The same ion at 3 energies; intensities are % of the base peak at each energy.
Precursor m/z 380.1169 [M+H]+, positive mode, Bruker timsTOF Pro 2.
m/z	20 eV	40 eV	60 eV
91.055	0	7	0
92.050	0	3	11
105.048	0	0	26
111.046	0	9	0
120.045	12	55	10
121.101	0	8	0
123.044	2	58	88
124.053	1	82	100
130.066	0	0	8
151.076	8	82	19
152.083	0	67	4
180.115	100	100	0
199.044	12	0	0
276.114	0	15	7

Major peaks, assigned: 199.044 C9H11O3S+; 180.115 C11H16O2+; 152.083 C9H12O2+; 151.076 C9H11O2+; 123.044 C7H7O2+; 120.045 C7H6NO+; 92.050 C6H6N+. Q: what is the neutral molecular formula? C18H21NO6S. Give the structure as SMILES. CCOc1cc(S(=O)(=O)Nc2cccc(C(=O)O)c2)c(OCC)cc1C.
